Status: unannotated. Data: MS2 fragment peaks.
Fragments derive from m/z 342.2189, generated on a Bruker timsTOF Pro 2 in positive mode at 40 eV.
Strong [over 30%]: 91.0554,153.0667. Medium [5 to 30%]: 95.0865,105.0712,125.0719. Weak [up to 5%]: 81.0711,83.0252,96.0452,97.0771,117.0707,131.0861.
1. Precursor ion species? [M+H]+
2. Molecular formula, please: C20H27N3O2
3. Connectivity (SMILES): Cc1noc(CCCC(=O)NC(Cc2ccccc2)C2CCCC2)n1
4. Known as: N-(1-cyclopentyl-2-phenylethyl)-4-(3-methyl-1,2,4-oxadiazol-5-yl)butanamide
